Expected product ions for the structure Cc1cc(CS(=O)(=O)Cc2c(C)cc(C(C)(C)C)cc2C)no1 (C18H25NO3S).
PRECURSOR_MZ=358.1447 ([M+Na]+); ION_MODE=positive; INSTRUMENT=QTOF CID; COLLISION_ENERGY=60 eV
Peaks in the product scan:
(91.0541,0.07)[C7H7+] (103.0552,0.02)[C8H7+] (105.0709,0.08)[C8H9+] (117.0728,0.03) (119.0867,0.22)[C9H11+] (121.1021,0.07)[C9H13+] (129.0719,0.03) (131.0862,0.09) (132.0952,0.04) (133.1016,0.25) (135.1165,0.09) (143.0865,0.03) (145.1018,1.00)[C11H13+] (159.1201,0.03) (160.1253,0.42)[C12H16+] (175.1490,0.13)[C13H19+]
